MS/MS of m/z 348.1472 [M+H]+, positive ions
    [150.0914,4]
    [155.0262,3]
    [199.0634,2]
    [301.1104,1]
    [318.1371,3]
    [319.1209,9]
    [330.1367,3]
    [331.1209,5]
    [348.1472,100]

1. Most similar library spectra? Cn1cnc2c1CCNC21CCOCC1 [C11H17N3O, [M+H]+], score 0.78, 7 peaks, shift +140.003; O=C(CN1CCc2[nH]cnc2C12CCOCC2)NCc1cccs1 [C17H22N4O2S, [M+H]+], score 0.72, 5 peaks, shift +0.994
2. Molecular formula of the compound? C18H22ClN3O2
3. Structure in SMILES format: COc1cccc(Cn2cnc3c2CCNC32CCOCC2)c1Cl
4. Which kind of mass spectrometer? Orbitrap ID-X
5. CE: 20% (normalized)
